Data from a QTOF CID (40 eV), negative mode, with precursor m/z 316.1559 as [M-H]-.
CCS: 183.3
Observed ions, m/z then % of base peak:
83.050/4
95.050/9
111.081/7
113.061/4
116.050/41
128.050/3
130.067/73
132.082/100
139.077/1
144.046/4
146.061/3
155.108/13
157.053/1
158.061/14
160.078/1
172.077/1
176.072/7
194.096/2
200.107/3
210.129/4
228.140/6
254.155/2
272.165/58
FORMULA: C18H23NO4
SMILES: CC1OC(C)C(C(=O)N2CC(CC(=O)O)c3ccccc32)C1C
NAME: 2-[1-(2,4,5-trimethyloxolane-3-carbonyl)-2,3-dihydro-1H-indol-3-yl]acetic acid
